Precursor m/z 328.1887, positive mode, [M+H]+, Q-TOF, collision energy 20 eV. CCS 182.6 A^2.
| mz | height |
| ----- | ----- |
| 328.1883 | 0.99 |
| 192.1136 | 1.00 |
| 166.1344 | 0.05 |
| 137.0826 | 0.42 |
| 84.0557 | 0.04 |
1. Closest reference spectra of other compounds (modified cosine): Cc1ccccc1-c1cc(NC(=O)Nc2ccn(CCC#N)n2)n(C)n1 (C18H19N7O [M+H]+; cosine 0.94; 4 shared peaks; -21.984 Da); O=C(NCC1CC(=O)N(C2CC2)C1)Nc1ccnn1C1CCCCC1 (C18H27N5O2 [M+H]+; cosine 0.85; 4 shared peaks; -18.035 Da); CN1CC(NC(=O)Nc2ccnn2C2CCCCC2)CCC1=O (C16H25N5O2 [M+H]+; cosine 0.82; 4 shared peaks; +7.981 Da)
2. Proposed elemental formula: C16H21N7O
3. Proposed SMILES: Cn1nc(C2CCCC2)cc1NC(=O)Nc1ccn(CCC#N)n1
4. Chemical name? 1-[1-(2-cyanoethyl)-1H-pyrazol-3-yl]-3-(3-cyclopentyl-1-methyl-1H-pyrazol-5-yl)urea
